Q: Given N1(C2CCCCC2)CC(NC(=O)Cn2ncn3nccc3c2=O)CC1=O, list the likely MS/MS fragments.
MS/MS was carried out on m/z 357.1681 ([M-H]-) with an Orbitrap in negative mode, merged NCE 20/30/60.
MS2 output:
mz:41.9981 ab:210
mz:67.0298 ab:94
mz:95.0247 ab:40
mz:110.0358 ab:98
mz:122.0359 ab:1000
mz:135.0311 ab:30
mz:149.0228 ab:29
mz:192.0523 ab:170
mz:208.1452 ab:26
mz:330.1570 ab:82
mz:357.1676 ab:160
